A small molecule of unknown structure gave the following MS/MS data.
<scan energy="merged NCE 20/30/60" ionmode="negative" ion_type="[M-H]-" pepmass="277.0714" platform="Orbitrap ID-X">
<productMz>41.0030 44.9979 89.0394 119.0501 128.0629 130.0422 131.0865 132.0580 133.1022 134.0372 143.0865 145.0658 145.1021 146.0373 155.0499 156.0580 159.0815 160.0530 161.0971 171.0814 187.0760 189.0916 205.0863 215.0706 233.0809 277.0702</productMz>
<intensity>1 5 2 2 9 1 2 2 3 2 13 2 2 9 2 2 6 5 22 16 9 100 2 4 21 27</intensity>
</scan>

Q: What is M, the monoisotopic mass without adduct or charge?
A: 278.0790
Q: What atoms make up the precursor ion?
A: C14H13O6-
Q: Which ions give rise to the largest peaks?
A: 233.0809 C13H13O4-; 189.0916 C12H13O2-; 161.0971 C11H13O-
Q: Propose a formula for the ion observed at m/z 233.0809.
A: C13H13O4-
Q: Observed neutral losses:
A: CO2 (carbon dioxide) to 233.0809
Q: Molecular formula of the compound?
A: C14H14O6
Q: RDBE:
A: 8
Q: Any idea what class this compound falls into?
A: Prenol lipids
Q: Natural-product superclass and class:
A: Terpenoids; Monoterpenoids; Iridoids monoterpenoids
Q: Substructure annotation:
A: carboxylic acid, lactone
Q: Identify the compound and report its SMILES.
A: O1C(=O)C(CC)C2OC3OC=C(C(=O)O)C4C=CC12C34
Q: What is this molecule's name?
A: beta-Dihydroplumericinic acid
Q: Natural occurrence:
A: Himatanthus phagedaenicus
